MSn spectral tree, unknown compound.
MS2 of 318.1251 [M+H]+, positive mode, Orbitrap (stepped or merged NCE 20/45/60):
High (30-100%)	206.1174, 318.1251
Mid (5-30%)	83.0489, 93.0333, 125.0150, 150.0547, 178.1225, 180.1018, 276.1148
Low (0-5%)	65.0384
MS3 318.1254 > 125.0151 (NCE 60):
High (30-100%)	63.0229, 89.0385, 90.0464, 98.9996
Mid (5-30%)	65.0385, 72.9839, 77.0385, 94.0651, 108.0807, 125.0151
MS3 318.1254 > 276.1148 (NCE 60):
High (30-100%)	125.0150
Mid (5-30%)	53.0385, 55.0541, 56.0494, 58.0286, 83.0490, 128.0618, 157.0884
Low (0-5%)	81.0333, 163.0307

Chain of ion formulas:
C18H21ClNO2+ -(C11H15NO2)-> C7H6Cl+
C18H21ClNO2+ -(C2H2O)-> C16H19ClNO+
{"formula": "C18H20ClNO2", "smiles": "CN1C(=O)CC(c2ccc(Cl)cc2)C2=C1CC(C)(C)CC2=O"}
